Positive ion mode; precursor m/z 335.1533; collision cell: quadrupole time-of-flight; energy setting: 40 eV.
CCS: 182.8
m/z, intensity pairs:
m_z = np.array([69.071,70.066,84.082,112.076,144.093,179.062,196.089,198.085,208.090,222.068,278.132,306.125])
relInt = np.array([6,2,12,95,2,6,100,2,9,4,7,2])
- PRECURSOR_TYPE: [M+H]+
- Predicted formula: C18H23ClN2O2
- Functional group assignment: amide, lactam, benzene ring, piperidine, aryl chloride
- 2D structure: CC1(C(=O)N2CCC(c3cccc(Cl)c3)CC2)CCC(=O)NC1
